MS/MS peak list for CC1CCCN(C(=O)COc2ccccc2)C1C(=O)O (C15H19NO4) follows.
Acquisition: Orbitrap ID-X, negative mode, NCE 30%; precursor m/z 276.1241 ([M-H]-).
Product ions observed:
- high (> 30 %): 93.0340 [C6H5O-]
- mid (5–30 %): 133.0290 [C8H5O2-] 142.0868 [C7H12NO2-]
